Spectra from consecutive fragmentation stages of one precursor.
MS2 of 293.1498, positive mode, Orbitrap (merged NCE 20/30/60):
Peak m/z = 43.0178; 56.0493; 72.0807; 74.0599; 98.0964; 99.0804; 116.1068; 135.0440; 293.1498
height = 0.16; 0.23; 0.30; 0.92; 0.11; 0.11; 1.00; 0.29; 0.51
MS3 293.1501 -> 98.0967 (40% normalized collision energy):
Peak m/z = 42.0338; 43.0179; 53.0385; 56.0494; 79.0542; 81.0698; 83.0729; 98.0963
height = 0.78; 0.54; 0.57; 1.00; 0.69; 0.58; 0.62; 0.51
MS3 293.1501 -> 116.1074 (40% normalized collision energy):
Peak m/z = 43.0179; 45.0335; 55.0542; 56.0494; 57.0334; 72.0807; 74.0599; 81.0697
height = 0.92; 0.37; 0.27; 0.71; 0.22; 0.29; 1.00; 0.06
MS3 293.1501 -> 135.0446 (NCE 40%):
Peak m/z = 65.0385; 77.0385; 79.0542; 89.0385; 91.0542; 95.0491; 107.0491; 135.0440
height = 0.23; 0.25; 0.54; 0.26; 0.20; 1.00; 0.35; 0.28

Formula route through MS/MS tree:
C15H21N2O4+ -(C9H9NO4)-> C6H12N+
C15H21N2O4+ -(C9H7NO3)-> C6H14NO+
C15H21N2O4+ -(C7H14N2O2)-> C8H7O2+
Selected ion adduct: [M+H]+. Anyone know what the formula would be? C15H20N2O4. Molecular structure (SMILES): CC1CC(NC(=O)NCc2cccc(C(=O)O)c2)C(C)O1. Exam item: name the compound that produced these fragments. 3-({[(2,5-dimethyloxolan-3-yl)carbamoyl]amino}methyl)benzoic acid.
